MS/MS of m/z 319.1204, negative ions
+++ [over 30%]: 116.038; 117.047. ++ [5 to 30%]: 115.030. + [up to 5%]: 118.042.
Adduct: [M-H]-
Formula: C18H16N4O2
Precursor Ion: C18H15N4O2-
Fragments: 117.047 C7H5N2-, 116.038 C7H4N2-, 115.030 C7H3N2-
Groups: amide, benzene ring, imidazole
Smiles: O=C(Nc1ccc(NC(=O)C2CC2)cc1)c1ccc2[nH]cnc2c1
Name: N-(4-cyclopropaneamidophenyl)-1H-1,3-benzodiazole-5-carboxamide
Instrument: Bruker timsTOF Pro 2
Collision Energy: 60 eV
Ccs: 187.7
